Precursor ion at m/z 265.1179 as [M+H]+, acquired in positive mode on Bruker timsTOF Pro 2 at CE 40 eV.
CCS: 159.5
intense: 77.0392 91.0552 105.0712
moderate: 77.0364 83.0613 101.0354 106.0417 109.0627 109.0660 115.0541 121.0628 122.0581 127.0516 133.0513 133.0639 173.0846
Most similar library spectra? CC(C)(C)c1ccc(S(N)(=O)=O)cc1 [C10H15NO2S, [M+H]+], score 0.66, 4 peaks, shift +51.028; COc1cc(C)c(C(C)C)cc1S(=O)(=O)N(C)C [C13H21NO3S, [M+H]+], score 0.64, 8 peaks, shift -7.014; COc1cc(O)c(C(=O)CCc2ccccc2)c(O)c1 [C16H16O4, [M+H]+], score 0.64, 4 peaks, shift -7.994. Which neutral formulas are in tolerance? C11H18F2N2OS (-0.6 ppm), C13H16N2O4 (-1.5 ppm), C16H18ClF (+9.5 ppm); 18 CHNOPSFCl formulas within 10 ppm. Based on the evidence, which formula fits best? C13H16N2O4. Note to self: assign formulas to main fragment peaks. 133.0639 C9H9O+, 127.0516 C5H7N2O2+, 105.0712 C8H9+, 91.0552 C7H7+, 77.0392 C6H5+. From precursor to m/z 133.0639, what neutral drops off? C4H8N2O3. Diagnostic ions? 77.0392 = phenyl. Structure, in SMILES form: O=c1oc(COC)nn1CCOc1ccccc1C. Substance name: 5-(methoxymethyl)-3-[2-(2-methylphenoxy)ethyl]-2,3-dihydro-1,3,4-oxadiazol-2-one.
